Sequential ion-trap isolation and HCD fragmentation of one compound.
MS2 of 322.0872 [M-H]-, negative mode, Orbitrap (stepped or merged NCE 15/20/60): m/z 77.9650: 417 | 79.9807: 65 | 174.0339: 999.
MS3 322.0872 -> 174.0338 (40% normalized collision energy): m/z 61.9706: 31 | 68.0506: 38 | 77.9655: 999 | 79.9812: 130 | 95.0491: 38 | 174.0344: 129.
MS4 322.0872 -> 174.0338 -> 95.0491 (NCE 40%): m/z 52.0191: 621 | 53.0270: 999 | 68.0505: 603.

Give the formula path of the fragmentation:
C14H16N3O4S- -(C9H8O2)-> C5H8N3O2S-
Formula	C14H17N3O4S
Smiles	Cc1cnn(C)c1S(=O)(=O)NCC(C(=O)O)c1ccccc1
